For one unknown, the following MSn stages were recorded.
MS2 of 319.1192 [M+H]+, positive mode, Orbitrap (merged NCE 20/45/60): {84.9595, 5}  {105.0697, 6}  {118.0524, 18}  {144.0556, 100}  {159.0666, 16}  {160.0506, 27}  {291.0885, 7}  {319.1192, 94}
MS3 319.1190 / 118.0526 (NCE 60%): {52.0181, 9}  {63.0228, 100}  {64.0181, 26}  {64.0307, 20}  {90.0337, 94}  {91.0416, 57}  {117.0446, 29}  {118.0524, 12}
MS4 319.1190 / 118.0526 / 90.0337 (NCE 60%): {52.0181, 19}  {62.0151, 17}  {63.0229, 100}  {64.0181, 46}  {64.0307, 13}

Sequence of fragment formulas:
C18H15N4O2+, minus C11H9N2O2 gives C7H6N2+, minus CH2N gives C6H4N+
Which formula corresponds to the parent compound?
C18H14N4O2
Identify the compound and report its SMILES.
c1nc2ccc(-c3noc(C4CCOc5ccccc54)n3)cc2[nH]1
